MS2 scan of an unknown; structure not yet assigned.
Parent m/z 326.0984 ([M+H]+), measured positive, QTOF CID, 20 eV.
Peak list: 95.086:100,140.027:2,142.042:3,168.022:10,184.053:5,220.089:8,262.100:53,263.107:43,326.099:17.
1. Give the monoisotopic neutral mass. 325.0903
2. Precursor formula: C16H21ClNO2S+
3. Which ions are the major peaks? 262.100 C15H17ClNO+; 220.089 C13H15ClN+; 184.053 C9H11ClNO+; 168.022 C8H7ClNO+; 95.086 C7H11+
4. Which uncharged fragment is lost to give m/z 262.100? CH4OS
5. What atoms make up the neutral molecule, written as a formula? C16H20ClNO2S
6. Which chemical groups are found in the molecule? amide; benzene ring; aryl chloride
7. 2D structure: CS(=O)Cc1cc(NC(=O)CC2=CCCCC2)ccc1Cl
